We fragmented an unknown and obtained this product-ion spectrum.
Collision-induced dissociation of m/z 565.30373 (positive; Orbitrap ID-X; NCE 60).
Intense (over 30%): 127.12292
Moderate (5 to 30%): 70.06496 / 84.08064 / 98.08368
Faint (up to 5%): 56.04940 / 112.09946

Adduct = [M+H]+
Formula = C32H36N8O2
Smiles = Cc1cccc(Cn2nc(C3CC3)c3c(NC(=O)c4cnc5cc(OCCN6CCN(C)CC6)ccn45)cccc32)n1
